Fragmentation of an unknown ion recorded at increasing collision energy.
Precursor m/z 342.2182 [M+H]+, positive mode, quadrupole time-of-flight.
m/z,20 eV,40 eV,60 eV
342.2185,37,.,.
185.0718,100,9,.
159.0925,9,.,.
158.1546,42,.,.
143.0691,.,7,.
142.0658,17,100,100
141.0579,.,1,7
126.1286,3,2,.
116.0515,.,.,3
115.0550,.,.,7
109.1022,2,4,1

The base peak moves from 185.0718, C11H9N2O+, at the lowest energy to 142.0658, C10H8N+, at the highest.
Q: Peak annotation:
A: 185.0718 C11H9N2O+, 158.1546 C9H20NO+, 142.0658 C10H8N+
Q: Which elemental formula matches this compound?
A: C20H27N3O2
Q: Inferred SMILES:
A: COCCC1(CNC(=O)NCc2cccc3cccnc23)CCCC1
Q: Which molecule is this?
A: 3-{[1-(2-methoxyethyl)cyclopentyl]methyl}-1-[(quinolin-8-yl)methyl]urea
